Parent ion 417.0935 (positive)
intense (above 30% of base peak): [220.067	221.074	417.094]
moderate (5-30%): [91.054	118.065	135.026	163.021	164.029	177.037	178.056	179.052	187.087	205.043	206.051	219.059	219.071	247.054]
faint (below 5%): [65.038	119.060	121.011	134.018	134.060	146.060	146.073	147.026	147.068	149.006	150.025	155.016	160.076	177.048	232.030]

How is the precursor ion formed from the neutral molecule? [M+H]+
Which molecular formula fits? C20H20N2O4S2
Predicted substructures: amide; sulfone; methoxy; benzene ring; thiazole
2D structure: COc1ccc(-c2nc(NC(=O)CS(=O)(=O)c3ccc(C)cc3)sc2C)cc1
Which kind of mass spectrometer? Orbitrap ID-X, MSn scans merged into one pseudo-MS2
Collision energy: stepped or merged NCE 20/40/45/60
